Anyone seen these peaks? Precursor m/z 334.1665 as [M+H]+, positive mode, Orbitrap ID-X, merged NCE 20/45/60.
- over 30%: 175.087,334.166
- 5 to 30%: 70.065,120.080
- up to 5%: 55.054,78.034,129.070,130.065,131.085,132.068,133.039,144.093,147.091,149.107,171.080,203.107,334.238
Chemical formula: C19H19N5O. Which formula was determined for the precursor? C19H20N5O+. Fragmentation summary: 175.087 C10H11N2O+; 70.065 C4H8N+. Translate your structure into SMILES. O=C(Nc1cccc(-c2ccn[nH]2)c1)c1ccc(N2CCCC2)nc1.
